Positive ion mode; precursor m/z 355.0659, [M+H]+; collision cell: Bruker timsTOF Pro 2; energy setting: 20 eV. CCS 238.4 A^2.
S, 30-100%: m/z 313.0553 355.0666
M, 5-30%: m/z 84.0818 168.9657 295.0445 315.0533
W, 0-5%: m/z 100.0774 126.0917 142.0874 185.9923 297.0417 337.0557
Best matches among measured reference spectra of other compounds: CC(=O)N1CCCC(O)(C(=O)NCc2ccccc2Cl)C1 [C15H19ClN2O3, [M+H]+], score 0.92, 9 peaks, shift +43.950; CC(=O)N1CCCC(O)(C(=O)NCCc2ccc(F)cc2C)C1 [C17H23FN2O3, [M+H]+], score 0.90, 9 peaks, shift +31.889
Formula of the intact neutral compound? C15H19BrN2O3
Peak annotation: 337.0557 C15H18BrN2O2+, 313.0553 C13H18BrN2O2+, 295.0445 C13H16BrN2O+, 168.9657 C7H6Br+, 84.0818 C5H10N+
Which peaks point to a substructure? 84.0818 = tetrahydropyridinium (piperidine type)
Known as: 1-acetyl-N-[(2-bromophenyl)methyl]-3-hydroxypiperidine-3-carboxamide
Elucidated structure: CC(=O)N1CCCC(O)(C(=O)NCc2ccccc2Br)C1
